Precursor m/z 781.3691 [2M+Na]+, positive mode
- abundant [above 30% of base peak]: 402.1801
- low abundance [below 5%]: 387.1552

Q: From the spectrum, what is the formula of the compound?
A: C22H25N3O3
Q: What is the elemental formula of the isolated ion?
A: C44H50N6NaO6+
Q: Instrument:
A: Bruker timsTOF Pro 2
Q: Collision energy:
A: 60 eV
Q: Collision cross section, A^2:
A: 285.9
